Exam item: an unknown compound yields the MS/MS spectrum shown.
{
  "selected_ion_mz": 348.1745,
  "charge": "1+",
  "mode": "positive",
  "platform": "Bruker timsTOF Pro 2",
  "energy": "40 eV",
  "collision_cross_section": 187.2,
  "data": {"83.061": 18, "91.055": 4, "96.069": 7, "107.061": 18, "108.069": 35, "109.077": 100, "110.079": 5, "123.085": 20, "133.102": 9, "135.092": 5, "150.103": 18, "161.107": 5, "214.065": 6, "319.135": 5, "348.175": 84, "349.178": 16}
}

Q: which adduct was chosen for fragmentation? [M+H]+
Which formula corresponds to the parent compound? C18H25N3O2S
What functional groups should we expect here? sulfonamide, benzene ring, pyrrolidine, imidazole
Candidate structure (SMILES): CCC(C)c1ccc(S(=O)(=O)N2CCC(c3nccn3C)C2)cc1
